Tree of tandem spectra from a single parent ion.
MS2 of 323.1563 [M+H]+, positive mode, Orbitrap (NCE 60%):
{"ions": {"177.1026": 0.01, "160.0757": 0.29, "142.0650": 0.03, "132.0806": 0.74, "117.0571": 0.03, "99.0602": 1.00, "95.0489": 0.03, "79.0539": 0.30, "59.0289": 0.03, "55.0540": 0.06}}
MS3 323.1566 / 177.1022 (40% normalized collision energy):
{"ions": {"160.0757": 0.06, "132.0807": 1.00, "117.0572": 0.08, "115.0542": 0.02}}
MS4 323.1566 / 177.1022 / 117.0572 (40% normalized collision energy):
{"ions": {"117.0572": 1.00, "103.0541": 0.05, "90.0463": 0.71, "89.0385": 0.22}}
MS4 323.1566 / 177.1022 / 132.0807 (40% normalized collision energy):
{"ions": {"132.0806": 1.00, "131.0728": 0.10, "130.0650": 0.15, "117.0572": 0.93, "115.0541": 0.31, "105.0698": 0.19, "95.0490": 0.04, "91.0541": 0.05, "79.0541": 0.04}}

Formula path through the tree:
C17H21F2N2O2+, minus C7H8F2O gives C10H13N2O+, minus C2H6NO gives C8H7N+
C17H21F2N2O2+, minus C7H8F2O gives C10H13N2O+, minus CH3NO gives C9H10N+
formula: C17H20F2N2O2
smiles: c1ccc2c(c1)CC(C(N)=O)CN2C(=O)C1CCCC(F)(F)C1
